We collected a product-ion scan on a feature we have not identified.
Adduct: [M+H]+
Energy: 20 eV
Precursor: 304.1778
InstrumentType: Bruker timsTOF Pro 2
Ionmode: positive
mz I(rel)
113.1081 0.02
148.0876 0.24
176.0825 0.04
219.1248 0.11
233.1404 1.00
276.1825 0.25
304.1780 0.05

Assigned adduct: [M+H]+. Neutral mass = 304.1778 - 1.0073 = 303.1705 Da.
Candidates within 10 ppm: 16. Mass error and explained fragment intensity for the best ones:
C13H26N3O3P -2.2 ppm, 83%
C14H26ClN3O2 -2.7 ppm, 83%
C15H21N5O2 +3.3 ppm, 100%
C10H21F4N5O +7.6 ppm, 83%
The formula C15H21N5O2 best accounts for the observed fragments, at +3.3 ppm and RDBE 8.
Main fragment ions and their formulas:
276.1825 C14H22N5O+, loss of carbon monoxide (CO)
233.1404 C12H17N4O+, loss of C3H5NO
219.1248 C11H15N4O+, loss of C4H7NO
176.0825 C9H10N3O+, loss of C6H12N2O
148.0876 C8H10N3+, loss of C7H12N2O2
Give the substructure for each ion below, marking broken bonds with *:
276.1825 *NCCCN(Cc1cc(-c2cnn(C)c2C)no1)C(*)C
176.0825 *Cc1cc(-c2cnn(C)c2C)no1
Confirmed: Cc1c(-c2cc(CN3CCCNC(=O)C3C)on2)cnn1C (C15H21N5O2).
